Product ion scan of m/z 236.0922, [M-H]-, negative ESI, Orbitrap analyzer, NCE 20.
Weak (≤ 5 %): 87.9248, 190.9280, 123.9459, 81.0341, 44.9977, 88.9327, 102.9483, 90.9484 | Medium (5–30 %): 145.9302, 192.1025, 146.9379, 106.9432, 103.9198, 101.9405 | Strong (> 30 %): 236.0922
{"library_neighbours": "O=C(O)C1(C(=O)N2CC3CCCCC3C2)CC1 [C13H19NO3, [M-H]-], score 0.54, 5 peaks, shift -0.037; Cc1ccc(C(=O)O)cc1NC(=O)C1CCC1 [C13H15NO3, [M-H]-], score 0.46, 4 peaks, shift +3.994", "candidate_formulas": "C7H16ClN5O2 (+0.9 ppm), C10H17F2NOS (-1.8 ppm), C12H15NO4 (-2.7 ppm); 5 CHNOPSFCl formulas within 5 ppm", "formula": "C12H15NO4", "precursor_ion": "C12H14NO4-", "fragments": "192.1025 C11H14NO2-, 81.0341 C5H5O-, 44.9977 CHO2-", "groups": "carboxylic acid; amide; furan", "smiles": "Cc1occc1C(=O)NC1(C(=O)O)CCCC1"}
